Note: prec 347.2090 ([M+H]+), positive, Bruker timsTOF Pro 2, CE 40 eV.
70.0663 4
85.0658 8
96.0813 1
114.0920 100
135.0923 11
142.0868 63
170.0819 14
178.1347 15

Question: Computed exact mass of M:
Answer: 346.2005
Question: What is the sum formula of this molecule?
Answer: C18H26N4O3
Question: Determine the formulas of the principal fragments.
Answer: 178.1347 C10H16N3+, 142.0868 C7H12NO2+, 114.0920 C6H12NO+
Question: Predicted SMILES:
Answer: Cc1ccnc(N2CCN(C(=O)CN3CCCCC(O)C3=O)CC2)c1
